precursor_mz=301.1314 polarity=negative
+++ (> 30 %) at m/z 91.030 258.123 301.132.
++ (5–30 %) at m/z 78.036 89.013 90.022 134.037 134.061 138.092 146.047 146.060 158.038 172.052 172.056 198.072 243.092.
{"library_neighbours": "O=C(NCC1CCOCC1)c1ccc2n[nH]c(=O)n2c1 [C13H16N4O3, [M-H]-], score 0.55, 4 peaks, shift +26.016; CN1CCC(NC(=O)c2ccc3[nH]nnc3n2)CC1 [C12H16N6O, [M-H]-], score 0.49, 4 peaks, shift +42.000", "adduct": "[M-H]-", "formula": "C15H18N4O3", "fragments": "243.092 C12H11N4O2-; 134.037 C6H4N3O-; 78.036 C5H4N-", "smiles": "C(C1CC1)C1COCCN1C(=O)c1ccc2n[nH]c(=O)n2c1", "instrument": "Bruker timsTOF Pro 2", "collision_energy": "40 eV", "ccs": "260.9"}
